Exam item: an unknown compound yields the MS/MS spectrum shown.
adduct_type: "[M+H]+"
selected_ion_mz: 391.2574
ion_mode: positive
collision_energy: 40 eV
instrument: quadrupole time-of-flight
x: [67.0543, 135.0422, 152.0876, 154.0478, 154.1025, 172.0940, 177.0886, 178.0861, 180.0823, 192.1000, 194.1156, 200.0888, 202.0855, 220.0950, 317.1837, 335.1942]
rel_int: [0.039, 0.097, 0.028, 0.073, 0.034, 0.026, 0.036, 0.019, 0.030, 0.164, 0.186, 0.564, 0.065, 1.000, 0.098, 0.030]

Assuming [M+H]+, what neutral mass results? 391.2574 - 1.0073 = 390.2501 Da.
Formula: C20H33F3N2O2, +1.8 ppm, RDBE 4 (one of 34 candidates at 10 ppm).
Candidate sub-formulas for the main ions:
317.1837 C16H24F3N2O+, loss of C4H10O
220.0950 C10H13F3NO+, loss of C10H21NO
194.1156 C9H15F3N+, loss of C11H19NO2
192.1000 C9H13F3N+, loss of C11H21NO2
177.0886 C9H12F3+, loss of C11H22N2O2
154.1025 C9H13FN+, loss of C11H21F2NO2
154.0478 C5H7F3NO+, loss of C15H27NO
135.0422 C6H6F3+, loss of C14H28N2O2
67.0543 C5H7+, loss of C15H27F3N2O2
Q: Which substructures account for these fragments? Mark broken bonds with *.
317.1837 *C1CC(CCNC(=O)N2CCC(C(F)(F)F)C3(CCC3)C2)C1
220.0950 *C(=O)N1CCC(C(F)(F)F)C2(CCC2)C1
194.1156 *N1CCC(C(F)(F)F)C2(CCC2)C1
192.1000 *N1CCC(C(F)(F)F)C2(CCC2)C1
The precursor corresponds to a C20H33F3N2O2 species with structure CC(C)(C)OC1CC(CCNC(=O)N2CCC(C(F)(F)F)C3(CCC3)C2)C1.
Note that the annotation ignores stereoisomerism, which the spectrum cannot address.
